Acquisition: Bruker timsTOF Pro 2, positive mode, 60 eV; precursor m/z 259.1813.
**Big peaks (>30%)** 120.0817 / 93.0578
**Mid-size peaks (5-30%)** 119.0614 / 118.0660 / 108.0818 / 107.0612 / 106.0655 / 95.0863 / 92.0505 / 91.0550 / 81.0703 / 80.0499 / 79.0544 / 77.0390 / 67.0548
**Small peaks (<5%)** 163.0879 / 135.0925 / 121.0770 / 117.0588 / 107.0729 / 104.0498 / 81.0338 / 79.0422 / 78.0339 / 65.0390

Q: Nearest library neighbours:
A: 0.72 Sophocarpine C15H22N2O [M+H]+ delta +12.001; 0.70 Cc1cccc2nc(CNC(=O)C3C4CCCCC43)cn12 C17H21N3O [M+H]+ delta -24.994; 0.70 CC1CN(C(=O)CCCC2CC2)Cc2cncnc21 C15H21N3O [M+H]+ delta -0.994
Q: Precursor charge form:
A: [M+H]+
Q: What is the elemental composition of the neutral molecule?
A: C16H22N2O
Q: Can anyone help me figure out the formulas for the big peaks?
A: 120.0817 C8H10N+, 118.0660 C8H8N+, 108.0818 C7H10N+, 107.0612 C6H7N2+, 93.0578 C6H7N+, 92.0505 C6H6N+, 79.0544 C6H7+, 77.0390 C6H5+
Q: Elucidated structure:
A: CCc1cnccc1CNC(=O)C1C2CCCCC21
